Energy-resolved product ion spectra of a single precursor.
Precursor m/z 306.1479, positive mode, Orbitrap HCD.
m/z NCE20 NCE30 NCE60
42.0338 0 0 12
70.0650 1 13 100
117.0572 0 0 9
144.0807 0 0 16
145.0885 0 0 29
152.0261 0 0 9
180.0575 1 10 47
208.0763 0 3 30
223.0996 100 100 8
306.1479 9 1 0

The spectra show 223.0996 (C12H16ClN2+) as the strongest signal at low energy, with 70.0650 (C4H8N+) taking its place at high energy.
Q: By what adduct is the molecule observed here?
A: [M+H]+
Q: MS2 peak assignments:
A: 223.0996 C12H16ClN2+, 208.0763 C11H13ClN2+, 180.0575 C10H11ClN+, 145.0885 C10H11N+, 144.0807 C10H10N+, 70.0650 C4H8N+, 42.0338 C2H4N+
Q: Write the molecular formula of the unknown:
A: C15H20ClN5
Q: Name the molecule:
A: 1-(5-chloro-2-methylphenyl)-4-[(4-methyl-4H-1,2,4-triazol-3-yl)methyl]piperazine
Q: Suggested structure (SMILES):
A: Cc1ccc(Cl)cc1N1CCN(Cc2nncn2C)CC1
